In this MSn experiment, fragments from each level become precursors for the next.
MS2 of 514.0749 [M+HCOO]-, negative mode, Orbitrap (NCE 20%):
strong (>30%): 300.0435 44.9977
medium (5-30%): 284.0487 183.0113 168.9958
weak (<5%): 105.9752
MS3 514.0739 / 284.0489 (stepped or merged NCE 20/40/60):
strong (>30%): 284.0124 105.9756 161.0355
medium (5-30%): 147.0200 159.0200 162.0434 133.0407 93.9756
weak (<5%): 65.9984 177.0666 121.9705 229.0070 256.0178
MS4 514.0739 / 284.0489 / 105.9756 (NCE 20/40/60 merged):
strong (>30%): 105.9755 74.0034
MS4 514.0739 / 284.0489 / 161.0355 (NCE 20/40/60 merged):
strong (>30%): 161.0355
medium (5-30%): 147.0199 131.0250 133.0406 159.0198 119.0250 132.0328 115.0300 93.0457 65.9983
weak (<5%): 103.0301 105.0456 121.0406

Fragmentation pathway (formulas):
C23H20N3O7S2-, minus C9H10O5S gives C14H10N3O2S-, minus C9H10N2O2 gives C5NS-
C23H20N3O7S2-, minus C9H10O5S gives C14H10N3O2S-, minus C6H5NS gives C8H5N2O2-
formula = C22H19N3O5S2
smiles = c1(C#N)sc(-n2cnc3cc(OC)c(OC)cc32)cc1OCc1ccccc1S(C)(=O)=O
